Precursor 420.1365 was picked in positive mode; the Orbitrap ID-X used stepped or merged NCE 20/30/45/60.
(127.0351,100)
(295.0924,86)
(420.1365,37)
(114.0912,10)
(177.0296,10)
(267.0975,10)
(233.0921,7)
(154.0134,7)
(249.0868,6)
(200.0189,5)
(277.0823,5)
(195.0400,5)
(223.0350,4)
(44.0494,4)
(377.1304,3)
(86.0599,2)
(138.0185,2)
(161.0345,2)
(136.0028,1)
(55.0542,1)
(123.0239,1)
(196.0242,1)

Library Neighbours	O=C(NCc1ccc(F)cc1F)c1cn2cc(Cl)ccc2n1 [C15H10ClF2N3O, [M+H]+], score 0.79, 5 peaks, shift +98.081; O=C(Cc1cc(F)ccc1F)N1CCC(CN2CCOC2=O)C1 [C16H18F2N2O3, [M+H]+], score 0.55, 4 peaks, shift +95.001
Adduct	[M+H]+
Neutral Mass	419.1293
Formula	C20H19F2N3O5
Fragments	377.1304 C19H19F2N2O4+, 249.0868 C12H13N2O4+, 233.0921 C12H13N2O3+, 223.0350 C9H7N2O5+, 195.0400 C8H7N2O4+, 177.0296 C8H5N2O3+, 114.0912 C6H12NO+, 44.0494 C2H6N+
Class	Organoheterocyclic compounds > Pyridines and derivatives > Pyridinecarboxylic acids and derivatives
Smiles	CC1CCOC2Cn3cc(C(=O)NCc4ccc(F)cc4F)c(=O)c(O)c3C(=O)N12
Name	Dolutegravir
